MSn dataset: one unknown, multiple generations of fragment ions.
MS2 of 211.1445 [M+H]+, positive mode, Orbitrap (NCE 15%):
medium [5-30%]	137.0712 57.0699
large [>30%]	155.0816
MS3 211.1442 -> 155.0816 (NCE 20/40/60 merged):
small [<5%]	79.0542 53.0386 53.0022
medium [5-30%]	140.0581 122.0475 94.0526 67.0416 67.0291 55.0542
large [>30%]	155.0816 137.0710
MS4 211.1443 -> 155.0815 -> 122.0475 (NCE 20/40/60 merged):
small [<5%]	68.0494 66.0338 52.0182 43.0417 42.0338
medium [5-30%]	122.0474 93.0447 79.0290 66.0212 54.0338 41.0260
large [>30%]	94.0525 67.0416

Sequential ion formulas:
C11H19N2O2+ -(C4H8)-> C7H11N2O2+ -(CH5O)-> C6H6N2O+
{"formula": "C11H18N2O2", "smiles": "CC(C)c1cc(C(=O)O)nn1C(C)(C)C"}
